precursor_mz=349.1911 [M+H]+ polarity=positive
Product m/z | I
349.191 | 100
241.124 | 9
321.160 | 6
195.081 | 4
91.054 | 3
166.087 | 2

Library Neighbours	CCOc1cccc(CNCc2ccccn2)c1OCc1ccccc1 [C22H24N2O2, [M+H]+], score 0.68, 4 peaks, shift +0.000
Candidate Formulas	C22H24N2O2 (+0.1 ppm), C14H25F5N2O2 (+0.6 ppm), C16H29ClF4O (-1.4 ppm), C16H30Cl2N4 (-2.7 ppm), C17H24F4N2O (+3.9 ppm); 20 CHNOPSFCl formulas within 5 ppm
Formula	C22H24N2O2
Diagnostic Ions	91.054 = benzyl/tropylium
Groups	ester; benzene ring; pyridine
Smiles	CCOC(=O)c1cnc2c(C)cc(C)cc2c1NCCc1ccccc1
Instrument	Orbitrap ID-X
Collision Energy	NCE 20
